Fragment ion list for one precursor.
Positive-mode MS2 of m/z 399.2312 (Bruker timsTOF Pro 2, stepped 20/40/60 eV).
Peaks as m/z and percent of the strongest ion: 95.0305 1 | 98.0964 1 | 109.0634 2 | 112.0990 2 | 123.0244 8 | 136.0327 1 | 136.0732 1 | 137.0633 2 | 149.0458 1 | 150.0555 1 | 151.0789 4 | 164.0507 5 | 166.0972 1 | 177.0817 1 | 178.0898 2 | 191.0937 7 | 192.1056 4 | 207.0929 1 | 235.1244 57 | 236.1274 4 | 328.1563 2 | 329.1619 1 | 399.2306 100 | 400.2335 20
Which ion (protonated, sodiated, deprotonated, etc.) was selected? [M+H]+. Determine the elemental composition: C21H27FN6O. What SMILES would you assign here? CCN1CCN(c2ccc(C(=O)Nc3cncnc3N3CCCC3)cc2F)CC1.
